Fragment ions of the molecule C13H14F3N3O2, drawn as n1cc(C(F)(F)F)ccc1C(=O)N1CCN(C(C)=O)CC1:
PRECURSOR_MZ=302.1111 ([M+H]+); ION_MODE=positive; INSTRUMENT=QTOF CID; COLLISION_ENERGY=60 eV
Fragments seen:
m/z, RA, assignment
146.022, 1000, C6H3F3N+
173.032, 268, C7H4F3N2+
126.016, 178, C6H2F2N+
164.032, 74, 
174.027, 37, 
75.005, 27, 
